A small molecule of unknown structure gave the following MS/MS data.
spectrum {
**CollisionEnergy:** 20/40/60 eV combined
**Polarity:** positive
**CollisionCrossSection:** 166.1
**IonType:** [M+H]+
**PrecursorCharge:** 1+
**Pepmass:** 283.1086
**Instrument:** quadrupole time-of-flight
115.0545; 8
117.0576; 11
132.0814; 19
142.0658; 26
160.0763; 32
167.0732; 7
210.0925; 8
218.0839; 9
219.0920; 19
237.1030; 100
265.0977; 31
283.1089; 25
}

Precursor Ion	C16H15N2O3+
Formula	C16H14N2O3
Rdbe	11
Groups	carboxylic acid; amide; benzene ring; pyridine
Smiles	c1cc(C)c2c(c1)CCN2C(=O)c1ccc(C(=O)O)nc1
Name	5-(7-methyl-2,3-dihydro-1H-indole-1-carbonyl)pyridine-2-carboxylic acid
